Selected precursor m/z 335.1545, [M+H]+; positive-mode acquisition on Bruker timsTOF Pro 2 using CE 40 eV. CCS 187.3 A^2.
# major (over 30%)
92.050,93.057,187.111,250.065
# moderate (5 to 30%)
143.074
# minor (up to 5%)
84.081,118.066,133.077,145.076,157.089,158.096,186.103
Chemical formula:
C16H22N4O2S
Please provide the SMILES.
CCN(C1CC1)S(=O)(=O)c1c(C)nn(Cc2cccnc2)c1C
